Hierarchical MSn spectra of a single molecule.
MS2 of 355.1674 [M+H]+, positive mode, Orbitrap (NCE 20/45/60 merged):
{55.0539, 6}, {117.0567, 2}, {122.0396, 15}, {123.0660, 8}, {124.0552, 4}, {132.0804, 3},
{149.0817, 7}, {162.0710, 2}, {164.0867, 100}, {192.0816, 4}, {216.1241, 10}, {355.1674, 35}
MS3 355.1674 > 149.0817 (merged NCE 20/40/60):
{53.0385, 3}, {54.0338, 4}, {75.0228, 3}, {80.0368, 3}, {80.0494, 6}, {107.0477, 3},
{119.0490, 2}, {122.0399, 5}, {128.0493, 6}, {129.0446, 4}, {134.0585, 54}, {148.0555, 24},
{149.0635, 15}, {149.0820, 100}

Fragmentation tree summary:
C18H20FN6O+ -(C11H11FN2O)-> C7H9N4+
Provide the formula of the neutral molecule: C18H19FN6O
Common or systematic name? 3-({5-ethyl-[1,2,4]triazolo[1,5-a]pyrimidin-7-yl}amino)-1-(2-fluorophenyl)piperidin-2-one
Structure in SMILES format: CCc1cc(NC2CCCN(c3ccccc3F)C2=O)n2ncnc2n1
